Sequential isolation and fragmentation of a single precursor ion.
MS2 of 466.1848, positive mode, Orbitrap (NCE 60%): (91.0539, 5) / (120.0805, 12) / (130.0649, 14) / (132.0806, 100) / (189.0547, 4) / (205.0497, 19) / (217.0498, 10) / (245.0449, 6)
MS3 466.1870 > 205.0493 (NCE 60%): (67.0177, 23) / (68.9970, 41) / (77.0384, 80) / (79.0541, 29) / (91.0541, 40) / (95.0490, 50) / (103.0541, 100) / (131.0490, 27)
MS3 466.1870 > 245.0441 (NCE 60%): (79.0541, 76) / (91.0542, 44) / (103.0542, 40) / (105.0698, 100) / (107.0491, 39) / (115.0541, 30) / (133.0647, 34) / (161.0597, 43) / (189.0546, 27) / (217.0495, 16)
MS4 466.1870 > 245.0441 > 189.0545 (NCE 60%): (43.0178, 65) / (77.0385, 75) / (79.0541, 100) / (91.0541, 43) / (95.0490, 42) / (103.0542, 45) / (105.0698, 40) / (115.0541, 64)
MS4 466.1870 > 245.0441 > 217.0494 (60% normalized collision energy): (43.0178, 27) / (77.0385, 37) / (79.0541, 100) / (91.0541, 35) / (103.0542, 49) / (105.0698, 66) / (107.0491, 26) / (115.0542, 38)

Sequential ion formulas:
C26H28NO7+ -(C15H19NO3)-> C11H9O4+
C26H28NO7+ -(C13H19NO2)-> C13H9O5+ -(C2O2)-> C11H9O3+
C26H28NO7+ -(C13H19NO2)-> C13H9O5+ -(CO)-> C12H9O4+
{"adduct": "[M+H]+", "formula": "C26H27NO7", "smiles": "Cc1cc(=O)oc2c3c(cc(OCC(=O)NC(Cc4ccccc4)C(=O)O)c12)OC(C)(C)CC3"}
